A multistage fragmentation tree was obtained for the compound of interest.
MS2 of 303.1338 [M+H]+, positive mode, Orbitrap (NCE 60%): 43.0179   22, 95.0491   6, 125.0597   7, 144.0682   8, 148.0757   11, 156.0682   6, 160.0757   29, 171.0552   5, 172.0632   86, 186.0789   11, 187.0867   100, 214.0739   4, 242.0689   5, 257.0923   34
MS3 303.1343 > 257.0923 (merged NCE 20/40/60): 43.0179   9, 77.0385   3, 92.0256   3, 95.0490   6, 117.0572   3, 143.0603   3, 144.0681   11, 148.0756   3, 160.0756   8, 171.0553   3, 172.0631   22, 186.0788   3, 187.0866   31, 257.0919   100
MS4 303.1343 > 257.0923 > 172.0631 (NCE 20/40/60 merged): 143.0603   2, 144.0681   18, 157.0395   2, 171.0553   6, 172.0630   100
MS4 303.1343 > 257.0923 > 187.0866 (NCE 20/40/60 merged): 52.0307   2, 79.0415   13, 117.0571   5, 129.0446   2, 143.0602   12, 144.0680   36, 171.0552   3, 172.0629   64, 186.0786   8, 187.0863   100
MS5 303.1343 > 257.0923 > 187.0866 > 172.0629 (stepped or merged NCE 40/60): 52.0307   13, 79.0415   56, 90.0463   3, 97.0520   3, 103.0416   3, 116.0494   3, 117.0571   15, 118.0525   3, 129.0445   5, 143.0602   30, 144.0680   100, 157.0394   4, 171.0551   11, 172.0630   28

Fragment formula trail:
C16H19N2O4+ -(C2H6O)-> C14H13N2O3+ -(C3H2O2)-> C11H11N2O+ -(CH3)-> C10H8N2O+
formula: C16H18N2O4
smiles: CCOC(=O)c1nn(-c2cccc(OC)c2)c(C)c1C(C)=O
